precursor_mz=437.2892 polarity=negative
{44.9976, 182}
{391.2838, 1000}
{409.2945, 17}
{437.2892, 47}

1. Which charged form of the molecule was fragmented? [M+HCOO]-
2. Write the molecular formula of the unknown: C24H40O4
3. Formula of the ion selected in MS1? C25H41O6-
4. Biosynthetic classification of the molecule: Terpenoids; Steroids
5. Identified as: Hyodeoxycholic acid
6. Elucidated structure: CC(CCC(=O)O)C1CCC2C3CC(O)C4CC(O)CCC4(C)C3CCC12C
7. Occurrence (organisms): Mus musculus, Ginkgo biloba
8. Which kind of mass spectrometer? Orbitrap ID-X, MSn scans merged into one pseudo-MS2
9. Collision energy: merged NCE 15/20/40/60
